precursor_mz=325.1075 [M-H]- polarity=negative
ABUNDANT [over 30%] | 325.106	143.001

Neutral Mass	326.1146
Candidate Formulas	C14H19ClN4O3 (+0.6 ppm), C13H27O3PS2 (+2.6 ppm), C12H16ClFN8 (-7.0 ppm), C13H20F2O7 (-9.0 ppm), C11H23ClN4O3S (-9.7 ppm); 62 CHNOPSFCl formulas within 10 ppm
Formula	C14H19ClN4O3
Smiles	CC(=O)N1CCN(C(=O)CCNC(=O)c2cc(Cl)c[nH]2)CC1
Instrument	Bruker timsTOF Pro 2
Collision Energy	20 eV
Ccs	195.3
